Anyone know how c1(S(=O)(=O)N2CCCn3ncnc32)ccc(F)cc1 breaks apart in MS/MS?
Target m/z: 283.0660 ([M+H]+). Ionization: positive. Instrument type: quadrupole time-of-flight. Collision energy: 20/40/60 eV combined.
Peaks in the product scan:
70.040, 7.3; 82.040, 6.3; 96.057, 10.0; 97.064, 10.9; 109.052, 11.7; 123.067, 100.0; 124.075, 62.3; 283.067, 95.9
